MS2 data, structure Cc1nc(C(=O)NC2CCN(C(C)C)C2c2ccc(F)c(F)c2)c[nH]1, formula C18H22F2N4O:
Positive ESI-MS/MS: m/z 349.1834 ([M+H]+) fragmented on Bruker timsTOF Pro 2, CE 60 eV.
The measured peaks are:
```
#1 109.0401	100
#2 145.0453	42
#3 153.0516	42
#4 165.0515	41
#5 133.0453	35
#6 127.0358	35
#7 182.0777	33
#8 164.0434	31
#9 81.0452	20
#10 170.0780	17
#11 151.0360	11
#12 141.0517	10
#13 115.0543	10
#14 180.0625	9
#15 154.0485	9
#16 140.0310	8
```
